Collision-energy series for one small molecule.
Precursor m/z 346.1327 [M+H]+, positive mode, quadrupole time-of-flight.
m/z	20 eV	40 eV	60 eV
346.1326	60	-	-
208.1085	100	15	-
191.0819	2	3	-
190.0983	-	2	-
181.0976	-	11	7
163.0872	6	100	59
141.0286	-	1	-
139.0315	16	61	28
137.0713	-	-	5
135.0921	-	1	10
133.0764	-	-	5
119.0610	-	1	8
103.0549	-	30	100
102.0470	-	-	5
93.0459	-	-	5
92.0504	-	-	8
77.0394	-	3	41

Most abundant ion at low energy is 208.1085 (C10H14N3O2+); at high energy it is 103.0549 (C8H7+).
Q: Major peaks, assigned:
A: 208.1085 C10H14N3O2+; 163.0872 C9H11N2O+; 139.0315 C8H8Cl+; 103.0549 C8H7+; 77.0394 C6H5+
Q: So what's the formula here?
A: C18H20ClN3O2
Q: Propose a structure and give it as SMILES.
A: CC(NC(=O)c1cc(N2CCOCC2)ccn1)c1cccc(Cl)c1
